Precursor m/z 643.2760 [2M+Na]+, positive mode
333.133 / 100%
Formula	C17H18N4O2
Instrument	Bruker timsTOF Pro 2
Collision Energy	20 eV
Ccs	246.0
